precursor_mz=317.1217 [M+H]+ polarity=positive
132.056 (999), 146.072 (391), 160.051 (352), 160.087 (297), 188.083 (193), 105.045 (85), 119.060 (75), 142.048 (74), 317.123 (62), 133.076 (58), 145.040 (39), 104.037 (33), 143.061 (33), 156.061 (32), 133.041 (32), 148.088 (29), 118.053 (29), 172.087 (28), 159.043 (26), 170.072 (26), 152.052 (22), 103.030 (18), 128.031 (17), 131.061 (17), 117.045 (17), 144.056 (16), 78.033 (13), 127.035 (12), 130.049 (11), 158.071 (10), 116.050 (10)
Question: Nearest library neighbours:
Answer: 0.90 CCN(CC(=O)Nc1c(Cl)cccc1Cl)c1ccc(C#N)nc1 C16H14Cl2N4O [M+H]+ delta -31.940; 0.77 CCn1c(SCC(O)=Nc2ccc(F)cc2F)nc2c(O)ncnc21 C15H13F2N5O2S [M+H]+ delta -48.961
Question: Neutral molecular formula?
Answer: C16H14F2N4O
Question: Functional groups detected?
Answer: amide, nitrile, benzene ring, pyridine, aryl fluoride
Question: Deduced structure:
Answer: CCN(CC(=O)Nc1c(F)cccc1F)c1ccc(C#N)nc1
Question: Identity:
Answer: 2-[(6-cyanopyridin-3-yl)(ethyl)amino]-N-(2,6-difluorophenyl)acetamide
Question: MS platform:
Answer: Bruker timsTOF Pro 2
Question: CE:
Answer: 40 eV
Question: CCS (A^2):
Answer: 174.3
